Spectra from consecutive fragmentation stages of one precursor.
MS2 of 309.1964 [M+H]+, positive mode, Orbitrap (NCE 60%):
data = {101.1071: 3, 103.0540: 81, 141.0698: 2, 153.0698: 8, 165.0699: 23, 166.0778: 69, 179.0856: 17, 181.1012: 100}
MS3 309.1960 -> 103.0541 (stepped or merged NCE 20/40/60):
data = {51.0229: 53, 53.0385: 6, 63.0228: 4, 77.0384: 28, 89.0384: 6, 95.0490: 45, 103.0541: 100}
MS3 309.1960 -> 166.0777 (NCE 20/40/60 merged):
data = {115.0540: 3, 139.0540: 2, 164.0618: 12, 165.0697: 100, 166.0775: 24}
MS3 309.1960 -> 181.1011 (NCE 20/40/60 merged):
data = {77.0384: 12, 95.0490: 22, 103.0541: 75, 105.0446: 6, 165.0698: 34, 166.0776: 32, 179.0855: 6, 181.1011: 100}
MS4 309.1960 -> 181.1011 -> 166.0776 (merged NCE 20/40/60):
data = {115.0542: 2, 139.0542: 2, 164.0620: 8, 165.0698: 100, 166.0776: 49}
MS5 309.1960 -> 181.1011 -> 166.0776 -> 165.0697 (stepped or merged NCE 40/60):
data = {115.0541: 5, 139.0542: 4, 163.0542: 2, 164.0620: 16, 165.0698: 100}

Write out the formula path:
C20H25N2O+ -(C12H18N2O)-> C8H7+
C20H25N2O+ -(C7H15N2O)-> C13H10+
C20H25N2O+ -(C6H12N2O)-> C14H13+ -(CH3)-> C13H10+ -(H)-> C13H9+
What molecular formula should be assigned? C20H24N2O
Connectivity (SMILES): CN1CCN(C(=O)C(C)(c2ccccc2)c2ccccc2)CC1
